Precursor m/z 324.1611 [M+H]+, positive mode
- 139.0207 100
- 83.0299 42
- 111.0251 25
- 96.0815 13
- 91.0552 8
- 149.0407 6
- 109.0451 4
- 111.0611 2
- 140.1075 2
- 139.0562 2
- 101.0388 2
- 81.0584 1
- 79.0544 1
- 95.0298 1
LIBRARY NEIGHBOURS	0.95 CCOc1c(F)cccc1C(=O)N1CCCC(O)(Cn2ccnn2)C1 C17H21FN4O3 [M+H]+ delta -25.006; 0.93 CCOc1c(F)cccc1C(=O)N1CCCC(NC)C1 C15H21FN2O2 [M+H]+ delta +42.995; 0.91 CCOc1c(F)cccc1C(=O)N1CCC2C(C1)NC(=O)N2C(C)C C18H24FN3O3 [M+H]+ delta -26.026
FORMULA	C17H22FNO4
SMILES	CCOc1c(F)cccc1C(=O)N1CCCC(CCC(=O)O)C1
INSTRUMENT	Bruker timsTOF Pro 2
COLLISION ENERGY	60 eV
CCS	169.5
